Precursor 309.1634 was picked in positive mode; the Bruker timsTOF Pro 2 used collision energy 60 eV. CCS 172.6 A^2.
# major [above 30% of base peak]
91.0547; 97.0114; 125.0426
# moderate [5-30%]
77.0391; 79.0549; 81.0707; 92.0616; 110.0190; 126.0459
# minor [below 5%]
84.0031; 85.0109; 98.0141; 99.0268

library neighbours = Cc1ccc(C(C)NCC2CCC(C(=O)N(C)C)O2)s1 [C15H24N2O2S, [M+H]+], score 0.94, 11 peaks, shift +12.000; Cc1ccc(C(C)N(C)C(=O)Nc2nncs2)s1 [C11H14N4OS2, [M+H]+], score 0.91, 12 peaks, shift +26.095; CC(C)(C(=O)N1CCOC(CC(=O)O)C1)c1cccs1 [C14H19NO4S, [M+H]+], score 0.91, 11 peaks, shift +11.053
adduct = [M+H]+
formula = C16H24N2O2S
precursor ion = C16H25N2O2S+
fragments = 125.0426 C7H9S+, 110.0190 C6H6S+, 97.0114 C5H5S+, 91.0547 C7H7+, 79.0549 C6H7+
name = 1-(2-cyclopropyloxan-4-yl)-3-[1-(5-methylthiophen-2-yl)ethyl]urea
smiles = Cc1ccc(C(C)NC(=O)NC2CCOC(C3CC3)C2)s1
